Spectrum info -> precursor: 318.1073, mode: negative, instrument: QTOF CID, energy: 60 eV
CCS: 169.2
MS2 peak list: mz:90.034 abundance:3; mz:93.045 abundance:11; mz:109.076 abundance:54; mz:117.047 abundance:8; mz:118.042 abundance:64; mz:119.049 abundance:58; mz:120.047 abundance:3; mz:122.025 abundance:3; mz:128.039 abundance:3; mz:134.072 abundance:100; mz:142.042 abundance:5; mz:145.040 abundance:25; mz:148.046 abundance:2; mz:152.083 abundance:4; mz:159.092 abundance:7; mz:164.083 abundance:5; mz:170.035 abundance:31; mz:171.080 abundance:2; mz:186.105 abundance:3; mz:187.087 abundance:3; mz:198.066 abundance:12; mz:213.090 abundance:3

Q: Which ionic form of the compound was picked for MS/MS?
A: [M-H]-
Q: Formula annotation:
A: C13H16F3N3O3
Q: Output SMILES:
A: CC(C)c1cc(C(=O)N2CC(C(=O)O)C(C(F)(F)F)C2)n[nH]1
Q: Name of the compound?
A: (3S,4S)-1-[5-(propan-2-yl)-1H-pyrazole-3-carbonyl]-4-(trifluoromethyl)pyrrolidine-3-carboxylic acid
